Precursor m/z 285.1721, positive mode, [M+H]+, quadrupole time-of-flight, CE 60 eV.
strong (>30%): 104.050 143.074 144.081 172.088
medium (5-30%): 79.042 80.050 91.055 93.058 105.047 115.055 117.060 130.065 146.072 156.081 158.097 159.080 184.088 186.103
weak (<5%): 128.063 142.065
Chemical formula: C16H20N4O
Any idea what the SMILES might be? CCC(=O)N1CCC(c2cc(-c3ccncc3)[nH]n2)CC1
